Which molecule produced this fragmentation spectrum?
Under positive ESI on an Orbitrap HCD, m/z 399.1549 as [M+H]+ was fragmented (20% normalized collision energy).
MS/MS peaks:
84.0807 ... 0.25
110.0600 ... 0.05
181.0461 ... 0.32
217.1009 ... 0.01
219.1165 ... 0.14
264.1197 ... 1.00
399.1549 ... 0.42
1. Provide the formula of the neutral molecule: C19H24F2N2O3S
2. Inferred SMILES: O=C(C1CC1c1c(F)cccc1F)N1CCC(N2CCS(=O)(=O)CC2)CC1
